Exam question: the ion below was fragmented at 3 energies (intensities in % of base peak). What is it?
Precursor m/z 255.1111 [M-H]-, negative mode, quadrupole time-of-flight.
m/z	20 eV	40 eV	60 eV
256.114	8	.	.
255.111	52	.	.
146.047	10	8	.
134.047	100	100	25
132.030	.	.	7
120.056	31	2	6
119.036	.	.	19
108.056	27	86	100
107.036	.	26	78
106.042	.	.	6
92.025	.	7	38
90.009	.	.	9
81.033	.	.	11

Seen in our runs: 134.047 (C5H4N5-) tops the low-energy scan, 108.056 (C5H6N3-) tops the high-energy scan.
Q: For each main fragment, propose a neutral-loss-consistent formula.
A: 146.047 C6H4N5-; 134.047 C5H4N5-; 120.056 C6H6N3-; 119.036 C5H3N4-; 108.056 C5H6N3-; 107.036 C4H3N4-; 92.025 C4H2N3-; 81.033 C3H3N3-
Q: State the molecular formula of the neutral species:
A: C11H12N8
Q: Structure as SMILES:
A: c1n[nH]c(C2CCCN2c2ncnc3[nH]ncc23)n1
